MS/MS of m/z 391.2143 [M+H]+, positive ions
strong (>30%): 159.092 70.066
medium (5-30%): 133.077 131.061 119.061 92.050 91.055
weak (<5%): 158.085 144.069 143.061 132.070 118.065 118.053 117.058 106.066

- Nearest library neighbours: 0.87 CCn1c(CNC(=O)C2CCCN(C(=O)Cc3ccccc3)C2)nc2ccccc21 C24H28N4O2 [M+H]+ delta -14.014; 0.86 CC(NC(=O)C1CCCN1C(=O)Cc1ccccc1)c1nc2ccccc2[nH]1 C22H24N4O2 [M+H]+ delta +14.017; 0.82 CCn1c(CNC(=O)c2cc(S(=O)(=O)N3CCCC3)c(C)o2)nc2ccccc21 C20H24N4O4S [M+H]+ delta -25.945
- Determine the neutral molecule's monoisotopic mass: 390.2056
- Which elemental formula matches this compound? C23H26N4O2
- Motif-indicating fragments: 91.055 = benzyl/tropylium, 70.066 = pyrrolinium (proline/pyrrolidine immonium)
- Total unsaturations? 13
- Substance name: N-[1-(1-methyl-1H-1,3-benzodiazol-2-yl)ethyl]-1-(2-phenylacetyl)pyrrolidine-2-carboxamide
- Give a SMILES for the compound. CC(NC(=O)C1CCCN1C(=O)Cc1ccccc1)c1nc2ccccc2n1C
- Instrument: Bruker timsTOF Pro 2
- CE: 60 eV
- CCS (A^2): 190.2
